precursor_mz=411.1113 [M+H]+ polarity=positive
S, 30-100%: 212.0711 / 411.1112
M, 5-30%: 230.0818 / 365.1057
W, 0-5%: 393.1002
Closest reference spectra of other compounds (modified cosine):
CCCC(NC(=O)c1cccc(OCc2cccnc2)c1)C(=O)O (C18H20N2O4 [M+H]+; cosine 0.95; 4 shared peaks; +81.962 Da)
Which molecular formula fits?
C22H19ClN2O4
Name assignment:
3-(3-chlorophenyl)-2-({3-[(pyridin-3-yl)methoxy]phenyl}formamido)propanoic acid
Structure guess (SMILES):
O=C(NC(Cc1cccc(Cl)c1)C(=O)O)c1cccc(OCc2cccnc2)c1
MS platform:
Bruker timsTOF Pro 2
CE:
20 eV
CCS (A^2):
186.0
